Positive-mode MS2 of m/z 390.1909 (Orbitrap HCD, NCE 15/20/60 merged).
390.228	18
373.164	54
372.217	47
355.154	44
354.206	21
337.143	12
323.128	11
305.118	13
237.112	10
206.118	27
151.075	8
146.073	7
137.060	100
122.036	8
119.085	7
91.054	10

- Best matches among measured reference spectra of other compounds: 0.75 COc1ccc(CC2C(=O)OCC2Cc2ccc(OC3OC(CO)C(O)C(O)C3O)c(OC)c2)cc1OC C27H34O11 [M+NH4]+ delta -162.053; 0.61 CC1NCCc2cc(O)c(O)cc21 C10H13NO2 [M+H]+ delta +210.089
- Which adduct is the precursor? [M+NH4]+
- Neutral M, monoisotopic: 372.1573
- Candidate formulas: C21H24O6 (-0.6 ppm), C15H25FN6S2 (+1.2 ppm), C16H33ClO3S2 (+3.0 ppm); 43 CHNOPSFCl formulas within 5 ppm
- Candidate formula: C21H24O6
- Major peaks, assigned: 373.164 C21H25O6+; 355.154 C21H23O5+; 337.143 C21H21O4+; 323.128 C20H19O4+; 305.118 C20H17O3+; 237.112 C13H17O4+; 137.060 C8H9O2+; 91.054 C7H7+
- Sum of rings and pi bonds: 10
- Detected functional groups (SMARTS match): lactone, phenol, methoxy, benzene ring
- Top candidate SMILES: COc1cc(CC2C(=O)OCC2Cc2ccc(OC)c(OC)c2)ccc1O
- Identified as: Arctigenin
- Anyone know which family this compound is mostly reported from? Asteraceae
